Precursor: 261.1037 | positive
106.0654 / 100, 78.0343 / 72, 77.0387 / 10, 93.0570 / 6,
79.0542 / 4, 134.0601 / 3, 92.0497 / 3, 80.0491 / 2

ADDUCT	[M+H]+
FORMULA	C14H13FN2O2
FRAGMENTS	134.0601 C8H8NO+, 106.0654 C7H8N+, 93.0570 C6H7N+, 78.0343 C5H4N+, 77.0387 C6H5+
DIAGNOSTIC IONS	77.0387 = phenyl
SMILES	O=C(CCc1ccccn1)Nc1cc(F)ccc1O
INSTRUMENT	Bruker timsTOF Pro 2
COLLISION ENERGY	60 eV
CCS	159.0
